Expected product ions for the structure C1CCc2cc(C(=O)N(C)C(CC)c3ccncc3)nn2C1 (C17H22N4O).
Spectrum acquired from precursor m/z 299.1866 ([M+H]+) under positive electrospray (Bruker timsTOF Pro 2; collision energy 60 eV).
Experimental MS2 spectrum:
mzs = [77.039, 80.050, 91.055, 93.058, 94.065, 106.065, 108.081, 118.065, 121.076, 135.092, 149.072, 162.103]
intensities = [16, 53, 11, 18, 17, 30, 22, 14, 61, 100, 93, 34]
assignment = ["C6H5+", "C5H6N+", "C7H7+", "C6H7N+", "C6H8N+", "C7H8N+", "C7H10N+", "C8H8N+", "C7H9N2+", "C8H11N2+", "C8H9N2O+", "C9H12N3+"]
